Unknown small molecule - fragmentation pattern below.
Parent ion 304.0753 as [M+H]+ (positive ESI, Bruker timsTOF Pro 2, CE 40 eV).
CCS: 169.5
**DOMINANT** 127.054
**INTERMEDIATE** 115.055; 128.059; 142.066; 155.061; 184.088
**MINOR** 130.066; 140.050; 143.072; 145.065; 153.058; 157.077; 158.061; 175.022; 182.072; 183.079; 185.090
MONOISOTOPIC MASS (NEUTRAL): 303.0678
Looking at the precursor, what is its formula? C14H14N3O3S+
MS2 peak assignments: 127.054 C10H7+
Annotate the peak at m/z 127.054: C10H7+
Neutral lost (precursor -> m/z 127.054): C4H7N3O3S
Deduce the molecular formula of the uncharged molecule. C14H13N3O3S
What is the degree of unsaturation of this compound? 10
Which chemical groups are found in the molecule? aniline nitrogen; sulfonamide; benzene ring
Predicted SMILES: CCc1nc(NS(=O)(=O)c2ccc3ccccc3c2)no1
